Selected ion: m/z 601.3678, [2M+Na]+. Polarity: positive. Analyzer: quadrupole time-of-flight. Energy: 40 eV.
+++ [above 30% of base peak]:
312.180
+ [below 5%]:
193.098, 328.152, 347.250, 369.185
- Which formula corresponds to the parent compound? C15H23N5O
- Calculated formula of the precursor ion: C30H46N10NaO2+
- Identify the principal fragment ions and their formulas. 312.180 C15H23N5NaO+
- Give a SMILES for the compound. CCc1nnc(C2CCCN(CCc3cn[nH]c3)C2C)o1
